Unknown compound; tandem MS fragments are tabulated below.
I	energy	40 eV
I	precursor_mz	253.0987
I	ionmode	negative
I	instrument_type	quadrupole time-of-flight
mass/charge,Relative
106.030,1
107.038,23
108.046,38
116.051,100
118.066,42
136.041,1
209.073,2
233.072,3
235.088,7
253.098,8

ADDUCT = [M-H]-
NEUTRAL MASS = 254.1055
PRECURSOR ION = C15H13N2O2-
NEUTRAL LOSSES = H2O (water) to 235.088
FORMULA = C15H14N2O2
SMILES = Cc1cc(=O)c(C(=O)N2CCc3ccccc32)c[nH]1
